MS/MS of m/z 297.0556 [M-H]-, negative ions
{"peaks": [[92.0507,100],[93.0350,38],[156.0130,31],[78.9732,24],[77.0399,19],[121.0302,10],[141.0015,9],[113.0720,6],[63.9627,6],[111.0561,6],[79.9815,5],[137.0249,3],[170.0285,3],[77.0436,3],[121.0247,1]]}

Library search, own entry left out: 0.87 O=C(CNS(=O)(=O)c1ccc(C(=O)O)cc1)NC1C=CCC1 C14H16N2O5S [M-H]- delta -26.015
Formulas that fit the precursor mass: C12H14N2O5S (+1.8 ppm), C14H16Cl2N2O (-3.7 ppm), C18H9F3O (+7.8 ppm); 63 CHNOPSFCl formulas within 10 ppm
Molecular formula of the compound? C12H14N2O5S
Molecular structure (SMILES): N(CC(=O)NC1CC1)S(=O)(=O)c1ccc(C(=O)O)cc1
MS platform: Bruker timsTOF Pro 2
Collision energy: 60 eV
Collision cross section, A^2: 166.2
